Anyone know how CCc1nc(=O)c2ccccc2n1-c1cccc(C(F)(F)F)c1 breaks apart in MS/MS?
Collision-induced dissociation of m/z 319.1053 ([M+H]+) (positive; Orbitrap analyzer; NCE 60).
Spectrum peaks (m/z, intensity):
- [319.1049]=77 (C17H14F3N2O+)
- [303.0738]=35 (C16H10F3N2O+)
- [291.0739]=5 (C15H10F3N2O+)
- [264.0629]=100
- [244.0567]=51
- [216.0619]=15
- [200.0679]=38
- [195.0677]=13
- [172.0368]=6
- [167.0729]=11
- [56.0494]=51
